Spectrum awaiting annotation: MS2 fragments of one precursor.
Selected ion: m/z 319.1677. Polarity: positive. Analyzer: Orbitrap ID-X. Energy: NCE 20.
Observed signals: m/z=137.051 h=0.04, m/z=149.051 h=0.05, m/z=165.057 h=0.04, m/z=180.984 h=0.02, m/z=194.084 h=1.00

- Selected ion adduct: [M+H]+
- Identify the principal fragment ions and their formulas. 194.084 C8H9FN5+, 165.057 C7H6FN4+
- what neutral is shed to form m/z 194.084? C7H11NO
- Formula: C15H19FN6O
- Rings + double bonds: 9
- Structural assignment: O=C(NCc1nnnn1-c1ccc(F)cc1)NC1CCCCC1
